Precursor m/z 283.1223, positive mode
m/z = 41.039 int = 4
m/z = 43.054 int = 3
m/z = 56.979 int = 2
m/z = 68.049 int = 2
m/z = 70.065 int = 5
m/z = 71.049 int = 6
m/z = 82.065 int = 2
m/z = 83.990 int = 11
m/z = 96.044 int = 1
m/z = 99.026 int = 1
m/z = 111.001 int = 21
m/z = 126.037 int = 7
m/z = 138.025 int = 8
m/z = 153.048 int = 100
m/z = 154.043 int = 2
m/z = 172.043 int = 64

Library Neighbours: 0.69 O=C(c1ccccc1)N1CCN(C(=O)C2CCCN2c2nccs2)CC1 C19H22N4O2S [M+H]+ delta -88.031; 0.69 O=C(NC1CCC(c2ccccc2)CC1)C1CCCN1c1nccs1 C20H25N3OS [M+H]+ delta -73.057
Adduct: [M+H]+
Neutral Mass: 282.1150
Formula: C12H18N4O2S
Groups: amide; urea; pyrrolidine; thiazole
Name: N-(1-carbamoylpyrrolidin-3-yl)-2-(propan-2-yl)-1,3-thiazole-4-carboxamide
Smiles: CC(C)c1nc(C(=O)NC2CCN(C(N)=O)C2)cs1
Instrument: Orbitrap ID-X
Collision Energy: NCE 60%
